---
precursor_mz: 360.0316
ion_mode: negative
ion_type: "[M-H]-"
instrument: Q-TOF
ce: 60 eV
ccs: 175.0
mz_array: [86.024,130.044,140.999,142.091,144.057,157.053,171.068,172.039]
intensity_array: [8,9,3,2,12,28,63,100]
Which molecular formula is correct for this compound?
C14H16ClNO6S
Determine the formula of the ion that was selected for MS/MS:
C14H15ClNO6S-
Main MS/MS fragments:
86.024 C3H4NO2-
Total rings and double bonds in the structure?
7
Molecular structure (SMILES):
CS(=O)(=O)c1ccc(Cl)c(C(=O)N2CCOC(CC(=O)O)C2)c1
